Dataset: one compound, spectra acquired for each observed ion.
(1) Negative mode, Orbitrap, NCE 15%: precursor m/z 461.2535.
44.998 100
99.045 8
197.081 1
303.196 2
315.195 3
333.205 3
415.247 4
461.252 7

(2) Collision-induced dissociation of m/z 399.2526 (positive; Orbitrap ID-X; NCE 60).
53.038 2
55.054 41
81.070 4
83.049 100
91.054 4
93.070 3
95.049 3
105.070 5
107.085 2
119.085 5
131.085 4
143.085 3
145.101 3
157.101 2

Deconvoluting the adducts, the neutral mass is 416.2553 from 461.2535 as [M+HCOO]-; 416.2559 from 399.2526 as [M+H-H2O]+.
{"formula": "C25H36O5", "fragments": "from the [M+HCOO]- precursor, 415.247 C25H35O5-; 333.205 C20H29O4-; 99.045 C5H7O2-; 44.998 CHO2-", "smiles": "C1C=C(CO)C(=O)C=CC(C)(O)C(OC(=O)C=C(C)C)C=CC1(C)CCC=C(C)C", "name": "vibsanin B", "reported_from": "Viburnum odoratissimum, Viburnum suspensum"}
